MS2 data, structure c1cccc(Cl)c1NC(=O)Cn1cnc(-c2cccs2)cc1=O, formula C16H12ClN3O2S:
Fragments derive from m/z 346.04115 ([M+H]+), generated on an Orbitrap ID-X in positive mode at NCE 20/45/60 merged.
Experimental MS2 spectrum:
m/e,rel_int (%),Ion
54.03365,8,
55.01765,77,
97.01039,14,
98.09623,3,
109.01038,22,
110.00572,4,
133.05201,4,
134.00576,6,
140.02603,17,C7H7ClN+
152.01631,38,
164.01654,3,
179.02741,100,C8H7N2OS+
191.02727,23,C9H7N2OS+
209.03811,62,
219.02241,44,C10H7N2O2S+
346.04073,88,C16H13ClN3O2S+
